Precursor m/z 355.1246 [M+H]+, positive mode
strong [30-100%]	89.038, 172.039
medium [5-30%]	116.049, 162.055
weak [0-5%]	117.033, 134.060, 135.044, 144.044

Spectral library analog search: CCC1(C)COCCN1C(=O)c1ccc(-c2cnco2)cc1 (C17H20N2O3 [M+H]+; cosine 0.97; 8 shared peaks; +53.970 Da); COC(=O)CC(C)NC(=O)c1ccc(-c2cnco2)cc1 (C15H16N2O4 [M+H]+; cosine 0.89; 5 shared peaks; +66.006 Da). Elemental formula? C17H17F3N2O3. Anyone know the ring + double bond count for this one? 9. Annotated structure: n1coc(-c2ccc(C(=O)N3CCCC(O)(C(F)(F)F)CC3)cc2)c1. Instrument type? Orbitrap ID-X. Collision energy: NCE 60%.
